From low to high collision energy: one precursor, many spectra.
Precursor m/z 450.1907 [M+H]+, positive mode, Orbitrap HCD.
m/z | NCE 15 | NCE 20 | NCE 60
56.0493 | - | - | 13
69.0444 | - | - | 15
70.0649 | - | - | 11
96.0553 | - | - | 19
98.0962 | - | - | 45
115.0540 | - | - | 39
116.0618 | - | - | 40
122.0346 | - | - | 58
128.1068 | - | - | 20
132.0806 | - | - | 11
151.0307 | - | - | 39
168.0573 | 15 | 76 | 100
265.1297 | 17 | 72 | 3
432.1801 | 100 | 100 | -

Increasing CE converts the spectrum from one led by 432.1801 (C21H27ClN5O3+) to one led by 168.0573 (C9H11ClN+).
fragments: 432.1801 C21H27ClN5O3+; 265.1297 C12H17N4O3+; 168.0573 C9H11ClN+; 151.0307 C9H8Cl+; 132.0806 C9H10N+; 128.1068 C7H14NO+; 122.0346 C5H4N3O+; 116.0618 C9H8+
formula: C21H28ClN5O4
smiles: CC1CN(C(=O)Cn2cc(NC(=O)NCC(C)(O)c3cccc(Cl)c3)cn2)CC(C)O1
